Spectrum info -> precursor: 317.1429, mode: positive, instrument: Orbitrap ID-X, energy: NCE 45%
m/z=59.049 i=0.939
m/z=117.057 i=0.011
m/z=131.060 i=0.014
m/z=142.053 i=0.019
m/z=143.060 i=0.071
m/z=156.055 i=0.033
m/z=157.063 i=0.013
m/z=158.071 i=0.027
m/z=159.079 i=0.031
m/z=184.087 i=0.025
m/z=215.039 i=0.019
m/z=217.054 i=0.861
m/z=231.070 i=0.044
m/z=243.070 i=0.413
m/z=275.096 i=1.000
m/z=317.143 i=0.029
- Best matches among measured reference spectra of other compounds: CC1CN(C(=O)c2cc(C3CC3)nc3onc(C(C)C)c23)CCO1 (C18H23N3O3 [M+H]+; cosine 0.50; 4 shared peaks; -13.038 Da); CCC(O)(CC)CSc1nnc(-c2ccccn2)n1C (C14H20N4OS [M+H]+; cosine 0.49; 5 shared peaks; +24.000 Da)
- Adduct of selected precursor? [M+H]+
- Neutral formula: C16H20N4OS
- Which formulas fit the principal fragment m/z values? 275.096 C13H15N4OS+, 217.054 C10H9N4S+, 59.049 C3H7O+
- Which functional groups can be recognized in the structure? methoxy, thioether, benzene ring, indole
- Assigned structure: COCCn1c(SC(C)C)nnc1-c1c[nH]c2ccccc12
